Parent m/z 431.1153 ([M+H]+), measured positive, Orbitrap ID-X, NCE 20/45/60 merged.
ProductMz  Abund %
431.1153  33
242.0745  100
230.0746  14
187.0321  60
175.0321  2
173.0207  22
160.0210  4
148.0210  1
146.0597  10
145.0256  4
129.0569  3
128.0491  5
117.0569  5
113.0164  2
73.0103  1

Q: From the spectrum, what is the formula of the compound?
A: C21H17F3N4OS
Q: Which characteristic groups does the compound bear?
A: amide; benzene ring; imidazole; trifluoromethyl
Q: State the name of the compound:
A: N-({2-ETHYL-6-PHENYLIMIDAZO[2,1-B][1,3,4]THIADIAZOL-5-YL}METHYL)-4-(TRIFLUOROMETHYL)BENZAMIDE
Q: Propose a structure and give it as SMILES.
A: CCc1nn2c(CNC(=O)c3ccc(C(F)(F)F)cc3)c(-c3ccccc3)nc2s1
